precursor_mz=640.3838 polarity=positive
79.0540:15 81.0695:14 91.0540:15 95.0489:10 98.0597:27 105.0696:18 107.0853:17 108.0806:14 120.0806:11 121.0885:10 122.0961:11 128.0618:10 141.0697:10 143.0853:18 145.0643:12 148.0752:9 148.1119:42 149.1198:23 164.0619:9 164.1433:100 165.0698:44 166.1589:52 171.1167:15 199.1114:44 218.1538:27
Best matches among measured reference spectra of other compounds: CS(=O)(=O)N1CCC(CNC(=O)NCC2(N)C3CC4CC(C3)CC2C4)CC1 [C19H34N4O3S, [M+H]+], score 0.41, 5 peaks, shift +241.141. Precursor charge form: [M+H]+. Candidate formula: C37H53NO8. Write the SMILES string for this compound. CON=C1CC2(CC3CC(CC=C(C)CC(C)C=CC=C4COC5C(O)C(C)=CC(C(=O)O3)C45O)O2)OC(C(C)=CC(C)C)C1C. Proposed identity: Moxidectin. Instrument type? Orbitrap ID-X, MSn scans merged into one pseudo-MS2. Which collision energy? NCE 15/20/40/60 merged.
